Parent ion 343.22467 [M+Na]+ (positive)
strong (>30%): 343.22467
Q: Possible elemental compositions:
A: C20H32O3 (+1.0 ppm), C13H32N6OS (-1.2 ppm), C17H33FO4 (-2.6 ppm), C14H33N4O2P (+4.2 ppm); 6 CHNOPSFCl formulas within 5 ppm
Q: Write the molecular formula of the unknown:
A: C20H32O3
Q: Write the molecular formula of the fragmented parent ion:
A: C20H32NaO3+
Q: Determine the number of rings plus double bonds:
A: 5
Q: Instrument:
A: Orbitrap ID-X
Q: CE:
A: NCE 20/45/60 merged
